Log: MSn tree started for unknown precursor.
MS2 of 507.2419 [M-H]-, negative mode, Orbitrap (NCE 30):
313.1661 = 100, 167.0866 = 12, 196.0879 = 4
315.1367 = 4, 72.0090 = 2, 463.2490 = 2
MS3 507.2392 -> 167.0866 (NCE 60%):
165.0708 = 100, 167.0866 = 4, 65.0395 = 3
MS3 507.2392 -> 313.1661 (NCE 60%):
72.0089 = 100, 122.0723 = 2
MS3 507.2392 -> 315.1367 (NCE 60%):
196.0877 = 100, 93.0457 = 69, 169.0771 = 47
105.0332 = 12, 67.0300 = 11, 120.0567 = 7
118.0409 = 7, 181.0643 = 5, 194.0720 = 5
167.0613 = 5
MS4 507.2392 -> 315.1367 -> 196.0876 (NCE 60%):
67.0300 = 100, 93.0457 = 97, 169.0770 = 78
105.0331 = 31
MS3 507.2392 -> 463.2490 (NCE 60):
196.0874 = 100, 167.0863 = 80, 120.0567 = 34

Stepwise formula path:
C31H31N4O3- -(C18H20N4O3)-> C13H11-
C31H31N4O3- -(C14H10O)-> C17H21N4O2-
C31H31N4O3- -(CO2)-> C30H31N4O-
{"formula": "C31H32N4O3", "class": "Benzene and substituted derivatives / Diphenylmethanes", "smiles": "Cc1cc(Cn2cnc3c2CC(C(=O)O)N(C(=O)C(c2ccccc2)c2ccccc2)C3)ccc1N(C)C"}
